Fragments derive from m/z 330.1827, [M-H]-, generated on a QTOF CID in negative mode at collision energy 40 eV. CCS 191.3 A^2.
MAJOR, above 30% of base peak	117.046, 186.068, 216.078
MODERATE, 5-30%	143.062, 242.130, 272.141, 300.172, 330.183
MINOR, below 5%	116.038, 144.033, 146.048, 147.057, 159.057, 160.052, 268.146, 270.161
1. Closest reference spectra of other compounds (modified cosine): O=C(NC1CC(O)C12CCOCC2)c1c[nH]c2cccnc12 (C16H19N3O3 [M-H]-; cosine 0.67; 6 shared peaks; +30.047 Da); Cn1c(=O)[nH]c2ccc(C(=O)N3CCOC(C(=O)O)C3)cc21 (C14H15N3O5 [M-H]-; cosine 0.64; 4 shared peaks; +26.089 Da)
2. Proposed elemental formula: C18H25N3O3
3. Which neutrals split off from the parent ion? CH2O (formaldehyde) to 300.172
4. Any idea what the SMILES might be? CCC1(CC)C(NC(=O)c2ccc3[nH]c(CO)nc3c2)CC1OC
